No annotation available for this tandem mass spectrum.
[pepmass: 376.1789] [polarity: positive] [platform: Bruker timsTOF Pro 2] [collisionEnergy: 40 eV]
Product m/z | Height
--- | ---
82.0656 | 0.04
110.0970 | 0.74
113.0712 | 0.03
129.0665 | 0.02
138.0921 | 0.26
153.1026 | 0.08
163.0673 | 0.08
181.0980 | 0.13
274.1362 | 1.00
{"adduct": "[M+H]+", "fragments": "274.1362 C15H17FN3O+, 163.0673 C9H8FN2+, 153.1026 C8H13N2O+, 110.0970 C7H12N+, 82.0656 C5H8N+", "formula": "C18H22FN5O3", "rdbe": "10", "smiles": "CC(C(=O)NC(=O)NC)N1CCCC(c2nc(-c3cccc(F)c3)no2)C1"}
